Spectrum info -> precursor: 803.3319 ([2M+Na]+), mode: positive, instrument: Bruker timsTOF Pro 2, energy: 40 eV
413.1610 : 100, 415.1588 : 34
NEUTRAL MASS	390.1710
FORMULA	C21H27ClN2O3
